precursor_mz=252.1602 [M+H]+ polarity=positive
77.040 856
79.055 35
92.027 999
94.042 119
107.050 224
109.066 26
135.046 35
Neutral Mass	251.1521
Formula	C14H21NO3
Diagnostic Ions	135.046 = methylenedioxybenzyl or methoxybenzoyl, 77.040 = phenyl
Smiles	COc1cccc(C(=O)NC(CO)CC(C)C)c1
Name	N-(1-hydroxy-4-methylpentan-2-yl)-3-methoxybenzamide
Instrument	Bruker timsTOF Pro 2
Collision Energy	60 eV
